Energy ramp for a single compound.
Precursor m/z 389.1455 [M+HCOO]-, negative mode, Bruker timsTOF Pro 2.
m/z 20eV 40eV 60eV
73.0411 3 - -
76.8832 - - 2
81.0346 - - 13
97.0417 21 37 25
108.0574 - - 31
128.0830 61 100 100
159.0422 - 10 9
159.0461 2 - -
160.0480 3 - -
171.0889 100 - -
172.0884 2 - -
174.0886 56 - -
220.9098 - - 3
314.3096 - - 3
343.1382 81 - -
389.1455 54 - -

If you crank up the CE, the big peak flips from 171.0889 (C6H11N4O2-) to 128.0830 (C5H10N3O-).
Molecular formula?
C15H19F3N4O2
Please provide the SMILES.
CNC(=O)NC1CN(C(=O)NCCc2ccc(C(F)(F)F)cc2)C1
